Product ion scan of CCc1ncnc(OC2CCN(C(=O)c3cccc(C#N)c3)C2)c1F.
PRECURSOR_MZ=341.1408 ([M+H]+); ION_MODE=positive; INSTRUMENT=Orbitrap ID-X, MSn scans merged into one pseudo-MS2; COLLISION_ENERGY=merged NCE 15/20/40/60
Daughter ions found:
42.0339[14] "C2H4N+";51.0229[11] "C4H3+";75.0228[17] "C6H3+";102.0338[10] "C7H4N+";116.0506[18];120.0444[17] "C7H6NO+";128.0380[9] "C5H5FN2O+";130.0288[75] "C8H4NO+";130.0399[48];143.0615[100] "C6H8FN2O+";199.0867[33] "C12H11N2O+";341.1410[10] "C18H18FN4O2+"
